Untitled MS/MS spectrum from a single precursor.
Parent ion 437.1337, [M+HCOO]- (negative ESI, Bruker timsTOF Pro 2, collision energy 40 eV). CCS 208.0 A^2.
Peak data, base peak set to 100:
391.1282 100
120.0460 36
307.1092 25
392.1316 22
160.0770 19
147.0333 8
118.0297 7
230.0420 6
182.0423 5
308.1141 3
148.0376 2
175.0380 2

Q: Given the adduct [M+HCOO]-, what is the neutral mass? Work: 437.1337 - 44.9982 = 392.1355 Da.
Of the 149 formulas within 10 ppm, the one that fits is C20H19F3N2O3 (+1.8 ppm, RDBE 11).
Main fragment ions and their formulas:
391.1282 C20H18F3N2O3-, loss of formic acid from the adduct (CH2O2)
307.1092 C18H15N2O3-, loss of C3H5F3O2
182.0423 C9H6F2NO-, loss of C12H14FNO4
160.0770 C10H10NO-, loss of C11H10F3NO4
120.0460 C7H6NO-, loss of C14H14F3NO4
118.0297 C7H4NO-, loss of C14H16F3NO4
Annotated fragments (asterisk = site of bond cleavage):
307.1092 *Oc1ccc(CNC(=O)c2cccc(N3CCCC3=O)c2)cc1
160.0770 *c1cccc(N2CCCC2=O)c1
118.0297 *NC(=O)c1cccc(*)c1
This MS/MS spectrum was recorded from C(NC(=O)c1cccc(N2CCCC2=O)c1)c1ccc(OCC(F)(F)F)cc1, which has the formula C20H19F3N2O3.
